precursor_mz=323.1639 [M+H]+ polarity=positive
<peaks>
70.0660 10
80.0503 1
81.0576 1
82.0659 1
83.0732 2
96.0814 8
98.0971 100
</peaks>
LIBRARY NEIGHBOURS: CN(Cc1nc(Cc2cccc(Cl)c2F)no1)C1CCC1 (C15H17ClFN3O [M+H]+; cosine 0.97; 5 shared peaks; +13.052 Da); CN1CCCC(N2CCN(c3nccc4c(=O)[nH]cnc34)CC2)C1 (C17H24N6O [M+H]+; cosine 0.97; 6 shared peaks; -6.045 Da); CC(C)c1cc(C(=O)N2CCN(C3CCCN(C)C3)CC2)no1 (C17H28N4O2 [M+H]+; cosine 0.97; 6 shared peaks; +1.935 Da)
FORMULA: C16H23ClN4O
SMILES: CN1CCCC(N2CCN(C(=O)c3cc(Cl)ccn3)CC2)C1
INSTRUMENT: Bruker timsTOF Pro 2
COLLISION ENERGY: 60 eV
CCS: 169.0
